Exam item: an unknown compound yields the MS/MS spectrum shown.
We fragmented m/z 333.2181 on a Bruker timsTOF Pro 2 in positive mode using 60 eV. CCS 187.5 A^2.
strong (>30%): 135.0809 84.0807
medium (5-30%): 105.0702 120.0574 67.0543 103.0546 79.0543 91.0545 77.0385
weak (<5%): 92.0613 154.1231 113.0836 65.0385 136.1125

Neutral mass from [M+H]+: 333.2181 - 1.0073 = 332.2108 Da.
19 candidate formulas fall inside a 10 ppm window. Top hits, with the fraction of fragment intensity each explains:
C12H28N8OS +0.4 ppm, 94%
C19H28N2O3 +2.5 ppm, 98%
C13H29N6O2P +5.6 ppm, 94%
With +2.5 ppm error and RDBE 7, C19H28N2O3 fits the fragments better than the alternatives.
Given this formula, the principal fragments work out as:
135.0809 C9H11O+, loss of C10H18N2O2
120.0574 C8H8O+, loss of C11H21N2O2
105.0702 C8H9+, loss of C11H20N2O3
103.0546 C8H7+, loss of C11H22N2O3
84.0807 C5H10N+, loss of C14H19NO3
79.0543 C6H7+, loss of C13H22N2O3
67.0543 C5H7+, loss of C14H22N2O3
Annotation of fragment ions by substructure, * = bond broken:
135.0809 *Cc1ccc(C)c(OC)c1
120.0574 *c1ccc(C)c(OC)c1
105.0702 *Cc1ccc(C)c(*)c1
103.0546 *Cc1ccc(C)c(*)c1
The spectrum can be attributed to N-[(1R,2S)-2-(3-hydroxypyrrolidin-1-yl)cyclopentyl]-2-(3-methoxy-4-methylphenyl)acetamide, C19H28N2O3, COc1cc(CC(=O)NC2CCCC2N2CCC(O)C2)ccc1C.
